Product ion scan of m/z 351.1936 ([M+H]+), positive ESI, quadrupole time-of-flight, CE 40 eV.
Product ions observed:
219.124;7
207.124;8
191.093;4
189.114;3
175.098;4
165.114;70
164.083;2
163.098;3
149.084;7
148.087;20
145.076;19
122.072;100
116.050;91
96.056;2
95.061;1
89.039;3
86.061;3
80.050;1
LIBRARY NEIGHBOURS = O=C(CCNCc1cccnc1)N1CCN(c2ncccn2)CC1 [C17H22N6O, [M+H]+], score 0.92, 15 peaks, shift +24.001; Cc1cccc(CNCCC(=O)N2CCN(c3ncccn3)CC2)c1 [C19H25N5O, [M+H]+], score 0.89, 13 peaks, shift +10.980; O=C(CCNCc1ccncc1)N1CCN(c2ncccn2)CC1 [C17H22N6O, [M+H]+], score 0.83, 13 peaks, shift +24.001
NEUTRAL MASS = 350.1855
CANDIDATE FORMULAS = C19H22N6O (+2.3 ppm), C18H32ClFOS (+4.8 ppm), C13H27ClN6O3 (+8.6 ppm); 41 CHNOPSFCl formulas within 10 ppm
FORMULA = C19H22N6O
FRAGMENTS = 165.114 C8H13N4+; 148.087 C8H10N3+; 145.076 C9H9N2+; 122.072 C6H8N3+; 116.050 C8H6N+
NAME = 4-[({3-oxo-3-[4-(pyrimidin-2-yl)piperazin-1-yl]propyl}amino)methyl]benzonitrile
SMILES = N#Cc1ccc(CNCCC(=O)N2CCN(c3ncccn3)CC2)cc1
